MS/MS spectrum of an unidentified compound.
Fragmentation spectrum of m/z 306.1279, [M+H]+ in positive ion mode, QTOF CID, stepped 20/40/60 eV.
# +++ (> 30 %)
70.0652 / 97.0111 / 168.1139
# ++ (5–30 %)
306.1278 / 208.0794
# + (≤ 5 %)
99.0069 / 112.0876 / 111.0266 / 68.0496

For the [M+H]+ case the neutral comes to 306.1279 - 1.0073 = 305.1206 Da.
Accurate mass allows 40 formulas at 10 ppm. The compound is C15H19N3O2S (+2.7 ppm, 8 rings plus double bonds).
Explaining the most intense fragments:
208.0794 C11H14NOS+, loss of C4H6N2O
168.1139 C8H14N3O+, loss of C7H6OS
97.0111 C5H5S+, loss of C10H15N3O2
70.0652 C4H8N+, loss of C11H12N2O2S; pyrrolinium (proline/pyrrolidine immonium)
Substructures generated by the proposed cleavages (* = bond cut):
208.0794 *C1CCCN1C(=O)CCc1cccs1
168.1139 *N1CCCC1c1noc(CC)n1
97.0111 *Cc1cccs1
70.0652 *C1CCCN1*
On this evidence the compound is 1-[2-(5-ethyl-1,2,4-oxadiazol-3-yl)pyrrolidin-1-yl]-3-(thiophen-2-yl)propan-1-one (C15H19N3O2S), SMILES CCc1nc(C2CCCN2C(=O)CCc2cccs2)no1.
